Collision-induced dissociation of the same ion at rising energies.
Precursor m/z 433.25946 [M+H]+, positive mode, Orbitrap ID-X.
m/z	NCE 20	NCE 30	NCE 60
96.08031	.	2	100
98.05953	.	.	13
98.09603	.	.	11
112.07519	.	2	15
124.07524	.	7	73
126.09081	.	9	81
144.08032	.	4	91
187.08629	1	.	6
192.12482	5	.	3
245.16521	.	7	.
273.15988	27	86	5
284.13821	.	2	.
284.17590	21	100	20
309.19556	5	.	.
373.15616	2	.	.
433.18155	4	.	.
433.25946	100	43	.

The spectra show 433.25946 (C26H33N4O2+) as the strongest signal at low energy, with 96.08031 (C6H10N+) taking its place at high energy.
formula	C26H32N4O2
smiles	Cc1cc(C)cc(NC(=O)CN2CCC(C(=O)NCCc3c[nH]c4ccccc34)CC2)c1
